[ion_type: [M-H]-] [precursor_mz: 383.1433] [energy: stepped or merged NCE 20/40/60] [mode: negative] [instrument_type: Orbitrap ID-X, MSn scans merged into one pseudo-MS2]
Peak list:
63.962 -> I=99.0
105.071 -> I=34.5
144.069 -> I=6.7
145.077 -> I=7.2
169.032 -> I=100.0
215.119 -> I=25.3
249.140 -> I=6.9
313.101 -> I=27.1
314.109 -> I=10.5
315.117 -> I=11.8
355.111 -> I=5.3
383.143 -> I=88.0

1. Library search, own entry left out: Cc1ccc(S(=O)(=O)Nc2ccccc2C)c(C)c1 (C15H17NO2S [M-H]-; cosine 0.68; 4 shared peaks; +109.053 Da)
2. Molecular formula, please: C21H24N2O3S
3. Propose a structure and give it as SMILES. Cc1ccc(S(=O)(=O)Nc2ccc3c(c2)CCCN3C(=O)C2CC2)cc1C
